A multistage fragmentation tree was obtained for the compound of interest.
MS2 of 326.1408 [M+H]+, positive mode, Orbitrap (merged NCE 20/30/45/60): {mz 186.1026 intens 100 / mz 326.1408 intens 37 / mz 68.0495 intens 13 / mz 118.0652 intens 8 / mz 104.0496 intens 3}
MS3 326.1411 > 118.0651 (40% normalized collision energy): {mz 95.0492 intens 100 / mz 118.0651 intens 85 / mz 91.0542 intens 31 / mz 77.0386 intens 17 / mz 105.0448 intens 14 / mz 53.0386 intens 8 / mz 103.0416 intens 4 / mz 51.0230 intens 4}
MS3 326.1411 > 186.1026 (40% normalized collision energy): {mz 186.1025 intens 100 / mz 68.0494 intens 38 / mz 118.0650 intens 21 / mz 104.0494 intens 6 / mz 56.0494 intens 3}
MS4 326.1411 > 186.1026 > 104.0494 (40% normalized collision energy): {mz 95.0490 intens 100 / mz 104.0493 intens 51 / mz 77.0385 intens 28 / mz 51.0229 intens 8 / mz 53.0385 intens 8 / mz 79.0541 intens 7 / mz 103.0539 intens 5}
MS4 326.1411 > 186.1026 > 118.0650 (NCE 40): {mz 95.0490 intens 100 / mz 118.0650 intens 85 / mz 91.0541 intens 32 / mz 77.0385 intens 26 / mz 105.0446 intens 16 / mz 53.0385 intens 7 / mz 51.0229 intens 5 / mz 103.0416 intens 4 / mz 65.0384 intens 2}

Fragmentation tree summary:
C17H17FN5O+ -(C6H5FN2O)-> C11H12N3+
{"formula": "C17H16FN5O", "smiles": "Fc1ccc(C(=O)NCCc2nnc(-c3ccccc3)n2C)nc1"}
